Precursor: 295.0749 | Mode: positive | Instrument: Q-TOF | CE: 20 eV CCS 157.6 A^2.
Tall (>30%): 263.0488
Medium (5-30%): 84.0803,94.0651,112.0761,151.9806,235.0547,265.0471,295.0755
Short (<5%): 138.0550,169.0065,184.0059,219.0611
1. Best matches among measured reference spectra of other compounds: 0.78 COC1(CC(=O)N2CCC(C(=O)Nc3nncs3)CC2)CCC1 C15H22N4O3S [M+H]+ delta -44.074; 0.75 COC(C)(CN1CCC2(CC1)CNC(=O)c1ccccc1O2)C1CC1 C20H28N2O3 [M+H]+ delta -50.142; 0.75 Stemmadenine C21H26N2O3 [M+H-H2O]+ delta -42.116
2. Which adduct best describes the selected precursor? [M+H-CH3OH]+
3. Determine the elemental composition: C14H18N2O5S
4. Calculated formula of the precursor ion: C13H15N2O4S+
5. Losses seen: CH4O (methanol) to 263.0488
6. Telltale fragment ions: 84.0803 = tetrahydropyridinium (piperidine type)
7. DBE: 7
8. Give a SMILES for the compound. COC(=O)c1sccc1NC(=O)C1CCCN(C(=O)OC)C1
